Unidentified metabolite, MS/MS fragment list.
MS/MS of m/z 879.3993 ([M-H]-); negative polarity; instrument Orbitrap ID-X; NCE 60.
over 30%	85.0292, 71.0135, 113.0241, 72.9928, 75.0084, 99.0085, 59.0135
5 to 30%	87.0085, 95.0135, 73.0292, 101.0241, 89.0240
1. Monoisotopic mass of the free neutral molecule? 880.4093
2. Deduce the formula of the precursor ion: C44H63O18-
3. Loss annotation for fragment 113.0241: C39H58O15
4. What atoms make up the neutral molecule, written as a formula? C44H64O18
5. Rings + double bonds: 13
6. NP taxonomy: Terpenoids > Triterpenoids
7. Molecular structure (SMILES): OC1C(O)C(OC2C(OC3CCC4(C)C(CCC5(C)C4C(=O)C=C4C6CC(C)(C(=O)O)CC(OC(C)=O)C6(C)CCC45C)C3(C)C)OC(C(=O)O)C(O)C2O)OC(C(=O)O)C1O
8. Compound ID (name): 22-Acetoxyglycyrrhizin
